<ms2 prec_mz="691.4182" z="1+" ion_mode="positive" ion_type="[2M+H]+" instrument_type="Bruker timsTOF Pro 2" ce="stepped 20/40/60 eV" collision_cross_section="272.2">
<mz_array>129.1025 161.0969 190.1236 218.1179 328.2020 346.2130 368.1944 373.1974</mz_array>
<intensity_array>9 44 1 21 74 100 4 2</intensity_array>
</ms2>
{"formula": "C19H27N3O3", "name": "2-[(4-tert-butylphenyl)formamido]-N-(7-oxoazepan-4-yl)acetamide", "smiles": "CC(C)(C)c1ccc(C(=O)NCC(=O)NC2CCNC(=O)CC2)cc1"}
